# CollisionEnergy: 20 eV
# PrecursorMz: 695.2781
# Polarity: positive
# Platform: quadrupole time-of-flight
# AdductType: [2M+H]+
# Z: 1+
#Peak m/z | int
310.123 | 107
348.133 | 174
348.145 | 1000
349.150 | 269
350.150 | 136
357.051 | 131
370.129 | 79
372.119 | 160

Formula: C16H23F2NO3S. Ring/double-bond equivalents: 5.
